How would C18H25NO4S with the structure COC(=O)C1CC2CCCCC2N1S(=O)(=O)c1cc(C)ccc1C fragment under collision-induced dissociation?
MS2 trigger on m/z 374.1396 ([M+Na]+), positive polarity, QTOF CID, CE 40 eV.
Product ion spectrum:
Mz = np.array([374.140, 221.104, 206.108, 206.081, 205.109, 205.106, 204.106, 204.082, 176.064, 163.049, 162.053, 148.036, 146.098, 119.071, 104.049, 71.084])
int = np.array([56, 5, 2, 4, 25, 4, 3, 3, 2, 6, 100, 4, 11, 4, 4, 2])
CCS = 186.3
